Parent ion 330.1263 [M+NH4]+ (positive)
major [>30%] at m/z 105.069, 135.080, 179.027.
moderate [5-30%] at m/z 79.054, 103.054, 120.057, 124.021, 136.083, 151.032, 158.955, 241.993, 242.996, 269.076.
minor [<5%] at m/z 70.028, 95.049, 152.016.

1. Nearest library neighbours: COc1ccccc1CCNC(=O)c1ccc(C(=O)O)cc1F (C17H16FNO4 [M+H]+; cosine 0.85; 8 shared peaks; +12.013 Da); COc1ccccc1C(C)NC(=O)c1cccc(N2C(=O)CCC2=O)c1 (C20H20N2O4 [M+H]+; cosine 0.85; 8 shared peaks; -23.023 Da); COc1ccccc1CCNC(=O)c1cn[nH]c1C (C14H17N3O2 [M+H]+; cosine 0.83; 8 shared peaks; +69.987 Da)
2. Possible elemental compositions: C17H16N2O2S (-2.5 ppm), C17H13F5 (-4.1 ppm), C12H19F2O5P (-4.3 ppm); 30 CHNOPSFCl formulas within 5 ppm
3. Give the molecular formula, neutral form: C17H16N2O2S
4. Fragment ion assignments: 79.054 C6H7+
5. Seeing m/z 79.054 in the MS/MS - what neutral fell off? C11H13N3O2S
6. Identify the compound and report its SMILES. Cc1ccccc1NC(=O)NCc1ccc(-c2cccs2)o1
7. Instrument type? Orbitrap ID-X
8. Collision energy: NCE 60
